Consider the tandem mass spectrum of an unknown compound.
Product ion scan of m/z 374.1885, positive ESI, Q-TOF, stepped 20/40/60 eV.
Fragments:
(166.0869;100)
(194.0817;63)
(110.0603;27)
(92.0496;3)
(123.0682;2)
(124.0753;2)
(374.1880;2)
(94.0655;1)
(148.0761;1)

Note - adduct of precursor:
[M+H]+
What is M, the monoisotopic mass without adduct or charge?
373.1802
Assigned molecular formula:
C20H24FN3O3
Name:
1-{3-[4-(2-fluorophenyl)piperazin-1-yl]-2-hydroxy-2-methyl-3-oxopropyl}-4-methyl-1,2-dihydropyridin-2-one
Putative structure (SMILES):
Cc1ccn(CC(C)(O)C(=O)N2CCN(c3ccccc3F)CC2)c(=O)c1
